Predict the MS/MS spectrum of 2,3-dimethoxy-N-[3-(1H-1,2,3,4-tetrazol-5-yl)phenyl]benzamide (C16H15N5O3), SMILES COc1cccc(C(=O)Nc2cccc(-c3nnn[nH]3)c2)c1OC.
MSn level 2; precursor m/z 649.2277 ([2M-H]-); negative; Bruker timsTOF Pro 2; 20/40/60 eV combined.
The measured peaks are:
236.0720 = 3 C15H10NO2-, 238.0517 = 12 C14H8NO3-, 253.0746 = 14, 296.1045 = 24, 324.1114 = 100 C16H14N5O3-
